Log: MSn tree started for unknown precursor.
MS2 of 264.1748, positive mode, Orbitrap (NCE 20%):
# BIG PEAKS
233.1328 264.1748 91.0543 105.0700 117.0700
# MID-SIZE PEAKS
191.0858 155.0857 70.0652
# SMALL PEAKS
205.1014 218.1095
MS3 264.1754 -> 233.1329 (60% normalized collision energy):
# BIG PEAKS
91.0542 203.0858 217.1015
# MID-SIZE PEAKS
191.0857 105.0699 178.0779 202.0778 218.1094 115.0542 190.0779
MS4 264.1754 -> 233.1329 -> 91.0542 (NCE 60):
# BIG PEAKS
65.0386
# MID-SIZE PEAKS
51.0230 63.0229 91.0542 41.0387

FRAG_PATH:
C19H22N+ -(CH5N)-> C18H17+ -(C11H10)-> C7H7+
Precursor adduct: [M+H]+
Q: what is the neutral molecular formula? C19H21N
In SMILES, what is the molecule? C(CCNC)=C1c2ccccc2CCc2ccccc21
Title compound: nortriptyline
